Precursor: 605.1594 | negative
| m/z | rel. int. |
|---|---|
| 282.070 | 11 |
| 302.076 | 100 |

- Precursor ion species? [2M-H]-
- What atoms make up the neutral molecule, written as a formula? C12H12F3N3O3
- Which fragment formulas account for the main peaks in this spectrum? 302.076 C12H11F3N3O3-; 282.070 C12H10F2N3O3-
- Which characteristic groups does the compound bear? amide; pyridine; pyrrolidine; trifluoromethyl
- Structure, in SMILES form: NC(=O)C1CN(C(=O)c2ccc(O)nc2)CC1C(F)(F)F
- Which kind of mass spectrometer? Bruker timsTOF Pro 2
- Collision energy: 20 eV
- Collision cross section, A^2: 229.2
